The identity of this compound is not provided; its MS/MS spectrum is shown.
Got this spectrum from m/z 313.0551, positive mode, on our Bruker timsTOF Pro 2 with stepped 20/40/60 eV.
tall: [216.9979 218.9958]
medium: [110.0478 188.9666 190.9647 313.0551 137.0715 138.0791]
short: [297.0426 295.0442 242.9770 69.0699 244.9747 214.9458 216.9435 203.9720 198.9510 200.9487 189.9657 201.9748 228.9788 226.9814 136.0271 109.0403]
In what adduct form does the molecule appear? [M+H]+
Suggest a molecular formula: C13H17BrN2O2
What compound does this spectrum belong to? N-(5-bromo-1-ethyl-4-oxo-1,4-dihydropyridin-3-yl)-2-cyclopropylpropanamide
Elucidated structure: C1(C(C)C(=O)Nc2cn(CC)cc(Br)c2=O)CC1
